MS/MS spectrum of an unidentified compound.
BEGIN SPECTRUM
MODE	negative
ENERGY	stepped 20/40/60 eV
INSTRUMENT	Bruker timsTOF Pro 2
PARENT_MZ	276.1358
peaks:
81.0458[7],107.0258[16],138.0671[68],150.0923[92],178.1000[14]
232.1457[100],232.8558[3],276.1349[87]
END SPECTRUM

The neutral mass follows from [M-H]- as 276.1358 + 1.0073 = 277.1431 Da.
Note: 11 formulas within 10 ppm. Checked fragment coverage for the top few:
C14H19N3O3 +1.6 ppm, 99%
C11H20FN3O4 -2.6 ppm, 99%
C12H24NO4P -4.4 ppm, 74%
C8H20N7O2P +5.3 ppm, 99%
Equal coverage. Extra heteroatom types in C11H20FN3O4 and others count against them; C14H19N3O3 stands (+1.6 ppm, RDBE 7).
The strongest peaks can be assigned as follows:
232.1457 C13H18N3O-, loss of carbon dioxide (CO2)
178.1000 C9H12N3O-, loss of C5H6O2
150.0923 C9H12NO-, loss of C5H6N2O2
138.0671 C6H8N3O-, loss of C8H10O2
107.0258 C5H3N2O-, loss of C9H15NO2
Substructure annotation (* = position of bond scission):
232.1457 *c1cnn(CC(=O)N(C)CC2CC=CCC2)c1
150.0923 *C(=O)N(C)CC1CC=CCC1
138.0671 *c1cnn(CC(=O)N(*)C)c1
Confirmed: CN(CC1CC=CCC1)C(=O)Cn1cc(C(=O)O)cn1 (C14H19N3O3).
